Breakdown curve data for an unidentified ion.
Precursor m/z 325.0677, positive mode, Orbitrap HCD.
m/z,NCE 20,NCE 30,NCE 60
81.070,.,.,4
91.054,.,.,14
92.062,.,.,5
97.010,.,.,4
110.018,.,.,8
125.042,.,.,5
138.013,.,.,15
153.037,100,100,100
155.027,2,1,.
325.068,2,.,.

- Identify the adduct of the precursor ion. [M+H]+
- What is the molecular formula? C14H16N2O3S2
- Propose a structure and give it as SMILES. CCc1sc(C(=O)NCc2nc(C)c(C(=O)O)s2)cc1C
